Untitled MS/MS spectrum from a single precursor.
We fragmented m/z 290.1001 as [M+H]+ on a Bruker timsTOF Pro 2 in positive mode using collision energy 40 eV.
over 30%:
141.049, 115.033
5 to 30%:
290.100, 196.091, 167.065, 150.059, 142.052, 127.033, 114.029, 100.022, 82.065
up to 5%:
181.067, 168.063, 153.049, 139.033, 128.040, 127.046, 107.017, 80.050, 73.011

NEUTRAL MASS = 289.0919
PRECURSOR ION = C11H20N3O2S2+
FORMULA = C11H19N3O2S2
SMILES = Cc1csc(N2CCN(CCS(C)(=O)=O)CC2)n1
